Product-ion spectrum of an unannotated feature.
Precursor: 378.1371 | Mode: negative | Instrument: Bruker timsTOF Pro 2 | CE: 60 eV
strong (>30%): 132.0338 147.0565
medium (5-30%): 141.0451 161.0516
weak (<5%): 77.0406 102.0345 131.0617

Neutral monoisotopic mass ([M-H]-): 378.1371 + 1.0073 = 379.1444 Da
93 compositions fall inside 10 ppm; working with C20H18FN5O2 (-0.2 ppm; RDBE 14).
Main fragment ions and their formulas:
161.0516 C9H6FN2-, loss of C11H11N3O2
147.0565 C8H7N2O-, loss of C12H10FN3O
141.0451 C9H5N2-, loss of C11H12FN3O2
131.0617 C8H7N2-, loss of C12H10FN3O2
Likely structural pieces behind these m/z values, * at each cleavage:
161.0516 *c1ccc(-n2ccnc2)c(F)c1
147.0565 *n1c(=O)n(C)c2ccccc21
141.0451 *c1ccc(-n2ccnc2)c(*)c1
What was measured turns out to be Cn1c(=O)n(CC(=O)NCc2ccc(-n3ccnc3)c(F)c2)c2ccccc21, i.e. C20H18FN5O2.
